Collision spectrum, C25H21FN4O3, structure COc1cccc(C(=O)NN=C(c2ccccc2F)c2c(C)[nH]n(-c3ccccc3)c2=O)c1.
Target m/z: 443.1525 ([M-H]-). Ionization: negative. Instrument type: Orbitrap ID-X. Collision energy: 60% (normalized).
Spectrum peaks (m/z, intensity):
big peaks [over 30%] at m/z 274.0987 [C17H12N3O-],288.1019,289.1098 [C17H13N4O-],173.0716 [C10H9N2O-].
mid-size peaks [5 to 30%] at m/z 128.0501,154.0406,141.0580,92.0500 [C6H6N-].
